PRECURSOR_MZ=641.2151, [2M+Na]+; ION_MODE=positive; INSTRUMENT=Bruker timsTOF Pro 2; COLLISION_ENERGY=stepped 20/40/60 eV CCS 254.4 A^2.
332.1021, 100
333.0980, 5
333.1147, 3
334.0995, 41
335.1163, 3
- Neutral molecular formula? C16H20ClNO3
- Double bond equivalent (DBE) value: 7
- Putative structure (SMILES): Cc1cc(Cl)ccc1OCC(=O)N1CCC2(CCOC2)C1
